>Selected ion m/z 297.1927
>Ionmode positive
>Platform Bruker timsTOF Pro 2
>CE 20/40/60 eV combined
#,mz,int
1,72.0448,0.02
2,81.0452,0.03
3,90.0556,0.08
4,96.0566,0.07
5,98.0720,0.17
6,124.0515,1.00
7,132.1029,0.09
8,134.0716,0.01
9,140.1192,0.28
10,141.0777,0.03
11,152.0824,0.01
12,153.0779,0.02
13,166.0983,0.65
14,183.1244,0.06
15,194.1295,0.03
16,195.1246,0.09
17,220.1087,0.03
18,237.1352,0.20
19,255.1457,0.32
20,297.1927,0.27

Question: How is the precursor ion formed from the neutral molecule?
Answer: [M+H]+
Question: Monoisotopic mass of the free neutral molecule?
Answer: 296.1848
Question: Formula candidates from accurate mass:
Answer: C14H24N4O3 (+2.0 ppm), C12H29N2O4P (-3.6 ppm), C8H25N8O2P (+5.5 ppm); 12 CHNOPSFCl formulas within 10 ppm
Question: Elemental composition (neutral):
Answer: C14H24N4O3
Question: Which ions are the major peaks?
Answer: 255.1457 C11H19N4O3+, 237.1352 C11H17N4O2+, 166.0983 C8H12N3O+, 140.1192 C7H14N3+, 124.0515 C5H6N3O+
Question: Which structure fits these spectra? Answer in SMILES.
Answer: Cc1cc(NC(=O)NCCC(=O)OC(C)C)nn1C(C)C
